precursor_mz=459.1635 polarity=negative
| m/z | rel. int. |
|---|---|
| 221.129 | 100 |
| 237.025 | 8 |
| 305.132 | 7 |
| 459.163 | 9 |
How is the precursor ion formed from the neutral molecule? [M-H]-
So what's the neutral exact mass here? 460.1700
So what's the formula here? C23H29ClN4O2S
Exercise: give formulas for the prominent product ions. 305.132 C16H21N2O2S-; 221.129 C12H17N2O2-
If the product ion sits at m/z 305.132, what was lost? C7H7ClN2
Deduced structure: Cc1ncc(Cl)cc1NCc1ccc(C(=O)NC(CC2CCCC2)C(=O)NC2CC2)s1
Which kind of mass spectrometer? Orbitrap ID-X
Energy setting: NCE 20%
